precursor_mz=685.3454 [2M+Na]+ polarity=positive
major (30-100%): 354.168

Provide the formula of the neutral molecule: C19H25NO4
Identify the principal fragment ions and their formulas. 354.168 C19H25NNaO4+
Instrument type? Bruker timsTOF Pro 2
CE: stepped 20/40/60 eV
Collision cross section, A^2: 243.6
